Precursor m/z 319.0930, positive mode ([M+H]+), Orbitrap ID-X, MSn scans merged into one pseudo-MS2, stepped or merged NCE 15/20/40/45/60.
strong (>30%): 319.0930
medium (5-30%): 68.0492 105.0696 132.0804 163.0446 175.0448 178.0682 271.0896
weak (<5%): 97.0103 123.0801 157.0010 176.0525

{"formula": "C16H18N2OS2", "neutral_losses": "CH4S (methanethiol) to 271.0896", "smiles": "CSc1nc2c(c(=O)n1-c1cc(C)cc(C)c1)SC(C)C2"}
